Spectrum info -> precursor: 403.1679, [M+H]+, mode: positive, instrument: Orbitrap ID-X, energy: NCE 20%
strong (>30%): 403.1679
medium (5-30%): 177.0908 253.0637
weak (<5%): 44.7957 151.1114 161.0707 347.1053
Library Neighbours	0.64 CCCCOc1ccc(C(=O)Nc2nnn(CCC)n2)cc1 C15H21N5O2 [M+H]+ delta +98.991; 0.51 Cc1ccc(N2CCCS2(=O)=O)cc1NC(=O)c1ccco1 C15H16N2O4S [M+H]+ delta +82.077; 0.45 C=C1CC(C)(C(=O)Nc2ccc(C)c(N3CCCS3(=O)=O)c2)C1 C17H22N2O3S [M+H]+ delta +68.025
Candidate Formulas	C16H33Cl2N2O3P (+0.1 ppm), C18H30ClF3O2S (-0.2 ppm), C21H26N2O4S (-1.8 ppm), C18H28Cl2N4O2 (+4.2 ppm); 67 CHNOPSFCl formulas within 5 ppm
Formula	C21H26N2O4S
Groups	amide, aniline nitrogen, sulfonamide, benzene ring
Smiles	C1CCS(=O)(=O)N1c1ccc(C)c(NC(=O)c2ccc(OCCCC)cc2)c1
